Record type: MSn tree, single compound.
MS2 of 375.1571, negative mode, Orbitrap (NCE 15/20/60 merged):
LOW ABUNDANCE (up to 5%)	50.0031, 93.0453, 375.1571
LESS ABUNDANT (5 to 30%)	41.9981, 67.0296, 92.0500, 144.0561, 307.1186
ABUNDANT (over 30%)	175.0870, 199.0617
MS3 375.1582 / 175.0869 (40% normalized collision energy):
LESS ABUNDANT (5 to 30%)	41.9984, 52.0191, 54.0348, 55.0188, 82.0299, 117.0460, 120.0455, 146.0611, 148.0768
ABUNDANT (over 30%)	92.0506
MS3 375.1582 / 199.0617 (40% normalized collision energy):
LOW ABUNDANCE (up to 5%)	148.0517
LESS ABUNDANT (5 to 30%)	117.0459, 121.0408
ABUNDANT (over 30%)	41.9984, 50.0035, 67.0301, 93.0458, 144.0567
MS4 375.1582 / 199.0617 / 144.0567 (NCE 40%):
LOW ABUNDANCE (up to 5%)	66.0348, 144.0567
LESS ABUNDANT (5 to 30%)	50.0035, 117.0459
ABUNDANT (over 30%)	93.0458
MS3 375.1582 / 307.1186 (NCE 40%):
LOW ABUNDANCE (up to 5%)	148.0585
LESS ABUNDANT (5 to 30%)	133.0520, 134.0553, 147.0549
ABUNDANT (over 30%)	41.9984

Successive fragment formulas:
C20H19N6O2-, minus C10H8N4O gives C10H11N2O-
C20H19N6O2-, minus C10H12N2O gives C10H7N4O-, minus C2HNO gives C8H6N3-
C20H19N6O2-, minus C3H4N2 gives C17H15N4O2-
adduct	[M-H]-
formula	C20H20N6O2
smiles	O=C(NCc1cccnc1-n1ccnc1)Nc1cccc(C(=O)NC2CC2)c1
